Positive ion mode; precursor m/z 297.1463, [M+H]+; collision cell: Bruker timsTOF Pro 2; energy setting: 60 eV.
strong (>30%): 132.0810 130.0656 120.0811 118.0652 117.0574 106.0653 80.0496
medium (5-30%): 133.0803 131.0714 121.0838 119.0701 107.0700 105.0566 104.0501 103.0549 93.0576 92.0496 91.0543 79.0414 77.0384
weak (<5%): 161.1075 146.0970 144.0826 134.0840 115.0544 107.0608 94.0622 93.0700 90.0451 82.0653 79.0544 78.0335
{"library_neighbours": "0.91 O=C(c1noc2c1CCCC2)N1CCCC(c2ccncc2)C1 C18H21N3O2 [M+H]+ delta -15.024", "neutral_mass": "296.1386", "formula": "C15H16N6O", "smiles": "N#Cc1ncn(CC(=O)N2CCC(c3ccncc3)CC2)n1"}
